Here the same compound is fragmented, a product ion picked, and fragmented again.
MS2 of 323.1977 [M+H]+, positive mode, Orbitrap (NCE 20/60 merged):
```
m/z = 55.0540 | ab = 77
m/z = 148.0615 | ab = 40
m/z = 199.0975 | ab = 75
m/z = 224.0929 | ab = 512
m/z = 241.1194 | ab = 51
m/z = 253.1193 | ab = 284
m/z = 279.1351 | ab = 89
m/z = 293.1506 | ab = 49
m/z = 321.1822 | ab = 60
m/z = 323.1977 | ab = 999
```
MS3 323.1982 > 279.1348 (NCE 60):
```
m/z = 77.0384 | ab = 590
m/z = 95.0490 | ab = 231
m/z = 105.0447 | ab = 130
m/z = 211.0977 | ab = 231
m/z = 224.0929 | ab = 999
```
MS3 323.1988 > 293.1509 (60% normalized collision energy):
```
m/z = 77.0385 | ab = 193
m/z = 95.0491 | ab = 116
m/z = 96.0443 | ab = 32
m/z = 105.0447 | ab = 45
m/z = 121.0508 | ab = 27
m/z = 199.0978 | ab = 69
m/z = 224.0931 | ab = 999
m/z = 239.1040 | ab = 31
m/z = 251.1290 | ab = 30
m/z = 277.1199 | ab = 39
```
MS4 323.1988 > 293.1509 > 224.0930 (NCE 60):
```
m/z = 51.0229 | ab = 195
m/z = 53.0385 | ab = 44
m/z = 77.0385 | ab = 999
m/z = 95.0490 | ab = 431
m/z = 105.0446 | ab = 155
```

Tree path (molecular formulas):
C18H23N6+ -(C3H8)-> C15H15N6+
C18H23N6+ -(C2H6)-> C16H17N6+ -(C4H7N)-> C12H10N5+
formula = C18H22N6
smiles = CC1CCN(c2nc(Nc3ccccc3)c3cnn(C)c3n2)CC1
